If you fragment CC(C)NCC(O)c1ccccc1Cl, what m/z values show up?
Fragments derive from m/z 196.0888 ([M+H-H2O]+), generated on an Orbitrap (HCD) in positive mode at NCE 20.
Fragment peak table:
118.065,"6" [C8H8N+]
119.073,"4" [C8H9N+]
154.041,"100" [C8H9ClN+]
196.088,"68" [C11H15ClN+]
